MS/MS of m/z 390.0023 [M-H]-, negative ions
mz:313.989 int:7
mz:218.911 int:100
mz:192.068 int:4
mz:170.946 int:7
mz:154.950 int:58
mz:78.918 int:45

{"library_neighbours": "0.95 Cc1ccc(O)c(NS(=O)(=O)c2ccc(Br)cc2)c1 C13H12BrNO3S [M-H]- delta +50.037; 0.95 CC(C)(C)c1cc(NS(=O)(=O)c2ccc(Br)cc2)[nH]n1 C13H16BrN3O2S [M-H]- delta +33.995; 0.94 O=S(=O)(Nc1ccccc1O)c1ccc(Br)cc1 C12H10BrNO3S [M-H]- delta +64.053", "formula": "C14H18BrNO5S", "diagnostic_ions": "78.918 = bromide", "smiles": "COC1CCN(S(=O)(=O)c2ccc(C(=O)O)cc2Br)CC1C", "name": "3-bromo-4-[(4-methoxy-3-methylpiperidin-1-yl)sulfonyl]benzoic acid", "instrument": "Bruker timsTOF Pro 2", "collision_energy": "40 eV", "ccs": "194.7"}
